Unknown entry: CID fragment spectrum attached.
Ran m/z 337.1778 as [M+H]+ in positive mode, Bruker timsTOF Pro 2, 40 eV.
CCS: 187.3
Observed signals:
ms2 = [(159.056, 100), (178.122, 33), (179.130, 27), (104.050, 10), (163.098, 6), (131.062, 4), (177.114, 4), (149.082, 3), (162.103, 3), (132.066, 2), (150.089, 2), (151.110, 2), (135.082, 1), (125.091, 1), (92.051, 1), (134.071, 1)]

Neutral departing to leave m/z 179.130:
C9H6N2O
Formula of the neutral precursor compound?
C18H20N6O
What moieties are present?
amide; aniline nitrogen; benzene ring; pyrazole
Give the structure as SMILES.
CCNc1cc2c(nn1)CCN(C(=O)c1cc(C)cc3c[nH]nc13)C2
